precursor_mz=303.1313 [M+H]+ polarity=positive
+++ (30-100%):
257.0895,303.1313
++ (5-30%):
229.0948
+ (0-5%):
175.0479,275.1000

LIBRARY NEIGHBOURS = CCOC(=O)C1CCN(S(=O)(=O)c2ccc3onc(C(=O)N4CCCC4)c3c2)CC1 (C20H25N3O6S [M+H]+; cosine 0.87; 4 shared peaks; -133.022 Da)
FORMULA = C14H17F3N2O2
FRAGMENTS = 257.0895 C12H12F3N2O+; 229.0948 C11H12F3N2+; 175.0479 C7H6F3N2+
NEUTRAL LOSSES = C2H6O (ethanol) to 257.0895
SMILES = CCOC(=O)C1CCN(c2ccc(C(F)(F)F)cn2)CC1
INSTRUMENT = Orbitrap ID-X
COLLISION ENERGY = 20% (normalized)
